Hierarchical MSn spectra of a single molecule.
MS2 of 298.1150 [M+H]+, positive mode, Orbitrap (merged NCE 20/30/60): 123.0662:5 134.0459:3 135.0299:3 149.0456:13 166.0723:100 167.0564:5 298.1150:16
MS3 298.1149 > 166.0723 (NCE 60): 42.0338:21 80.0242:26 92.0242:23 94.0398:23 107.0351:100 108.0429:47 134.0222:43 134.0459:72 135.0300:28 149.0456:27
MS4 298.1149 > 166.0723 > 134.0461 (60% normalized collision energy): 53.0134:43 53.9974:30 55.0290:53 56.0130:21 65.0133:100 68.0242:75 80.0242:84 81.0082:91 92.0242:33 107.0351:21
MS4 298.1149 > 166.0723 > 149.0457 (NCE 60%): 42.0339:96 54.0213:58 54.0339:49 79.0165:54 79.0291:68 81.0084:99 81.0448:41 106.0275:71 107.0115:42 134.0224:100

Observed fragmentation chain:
C11H16N5O5+ -(C5H8O4)-> C6H8N5O+ -(CH4O)-> C5H4N5+
C11H16N5O5+ -(C5H8O4)-> C6H8N5O+ -(H3N)-> C6H5N4O+
Q: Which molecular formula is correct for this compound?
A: C11H15N5O5
Q: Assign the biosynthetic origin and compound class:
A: Carbohydrates > Nucleosides > Purine nucleos(t)ides
Q: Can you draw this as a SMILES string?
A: COc1nc(N)c2ncn(C3OC(CO)C(O)C3O)c2n1
Q: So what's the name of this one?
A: Spongosine
